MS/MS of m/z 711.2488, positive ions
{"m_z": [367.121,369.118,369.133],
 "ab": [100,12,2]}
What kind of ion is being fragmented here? [2M+Na]+
Exact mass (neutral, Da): 344.1307
What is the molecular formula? C17H20N4O2S
Rings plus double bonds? 10
Instrument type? Bruker timsTOF Pro 2
Energy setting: 40 eV
CCS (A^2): 249.9
